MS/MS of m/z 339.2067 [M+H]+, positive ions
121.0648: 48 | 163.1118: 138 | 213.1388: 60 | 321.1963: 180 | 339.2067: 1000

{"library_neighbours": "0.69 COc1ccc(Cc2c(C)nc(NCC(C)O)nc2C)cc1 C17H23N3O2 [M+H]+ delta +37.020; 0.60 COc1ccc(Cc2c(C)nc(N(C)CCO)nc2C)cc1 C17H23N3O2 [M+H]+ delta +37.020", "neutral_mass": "338.1994", "formula": "C21H26N2O2", "smiles": "CCC(O)c1nc2ccccc2n1CCCCOc1ccc(C)cc1", "instrument": "Orbitrap ID-X", "collision_energy": "NCE 20"}
